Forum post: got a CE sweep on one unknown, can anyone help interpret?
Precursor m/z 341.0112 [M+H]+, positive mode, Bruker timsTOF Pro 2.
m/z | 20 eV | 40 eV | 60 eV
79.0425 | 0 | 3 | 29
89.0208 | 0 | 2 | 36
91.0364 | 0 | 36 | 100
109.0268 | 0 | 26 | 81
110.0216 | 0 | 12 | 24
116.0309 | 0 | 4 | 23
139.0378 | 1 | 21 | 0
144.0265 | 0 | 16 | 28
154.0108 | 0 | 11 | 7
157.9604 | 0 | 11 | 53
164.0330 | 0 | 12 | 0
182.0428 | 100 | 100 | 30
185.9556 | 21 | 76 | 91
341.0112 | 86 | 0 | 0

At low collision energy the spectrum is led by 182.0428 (C6H7F3NO2+); at high energy, 91.0364 (C4H5F2+) takes over.
fragments	182.0428 C6H7F3NO2+; 164.0330 C6H5F3NO+; 157.9604 C5H5BrN+; 154.0108 C4H3F3NO2+; 139.0378 C5H6F3O+; 116.0309 C5H4F2N+; 110.0216 C3H3F3N+; 109.0268 C4H4F3+
formula	C11H12BrF3N2O2
smiles	OC1(C(F)(F)F)CCN(C(=O)c2cc(Br)cn2C)C1
